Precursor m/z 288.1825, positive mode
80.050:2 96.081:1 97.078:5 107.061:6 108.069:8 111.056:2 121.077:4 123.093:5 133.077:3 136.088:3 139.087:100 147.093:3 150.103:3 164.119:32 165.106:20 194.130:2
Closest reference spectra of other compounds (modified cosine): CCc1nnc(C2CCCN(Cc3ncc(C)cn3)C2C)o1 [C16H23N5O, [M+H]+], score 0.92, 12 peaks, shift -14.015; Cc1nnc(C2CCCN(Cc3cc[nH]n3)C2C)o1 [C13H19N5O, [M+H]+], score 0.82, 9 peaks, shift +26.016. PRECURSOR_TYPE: [M+H]+. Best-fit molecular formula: C15H21N5O. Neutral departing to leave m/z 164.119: C6H8N2O. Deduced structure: Cc1cnc(CN2CCCC(c3nnc(C)o3)C2C)nc1. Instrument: Bruker timsTOF Pro 2. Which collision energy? 40 eV. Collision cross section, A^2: 166.8.
